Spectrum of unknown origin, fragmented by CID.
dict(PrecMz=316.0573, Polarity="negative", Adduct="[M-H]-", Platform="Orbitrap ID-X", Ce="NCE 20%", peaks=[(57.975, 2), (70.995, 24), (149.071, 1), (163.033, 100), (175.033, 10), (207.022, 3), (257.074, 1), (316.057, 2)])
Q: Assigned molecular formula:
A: C15H15N3OS2
Q: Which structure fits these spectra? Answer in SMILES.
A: Cc1nc(-n2cccc2)sc1C(=O)NCCc1ccsc1
